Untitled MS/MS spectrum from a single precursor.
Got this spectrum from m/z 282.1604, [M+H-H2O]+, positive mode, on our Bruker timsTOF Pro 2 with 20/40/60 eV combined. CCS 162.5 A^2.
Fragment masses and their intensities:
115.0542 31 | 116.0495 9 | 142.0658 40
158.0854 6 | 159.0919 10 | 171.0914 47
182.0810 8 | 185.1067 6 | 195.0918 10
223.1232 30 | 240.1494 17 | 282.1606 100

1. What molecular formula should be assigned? C17H21N3O2
2. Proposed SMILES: CC(=O)NC1CCCN(c2nc3ccccc3cc2CO)C1
